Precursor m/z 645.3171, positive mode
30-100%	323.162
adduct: [2M+H]+
neutral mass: 322.1542
formula: C17H18N6O
instrument: Bruker timsTOF Pro 2
collision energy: 20 eV
ccs: 243.7
